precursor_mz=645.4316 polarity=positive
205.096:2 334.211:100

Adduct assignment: [2M+Na]+
Neutral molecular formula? C16H29N3O3
Report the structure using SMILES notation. O=C(C)N1CCC(CNC(=O)N2CC(C)OC(C)(C)C2)CC1
Instrument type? Bruker timsTOF Pro 2
Energy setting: 20/40/60 eV combined
Collision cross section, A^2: 253.7
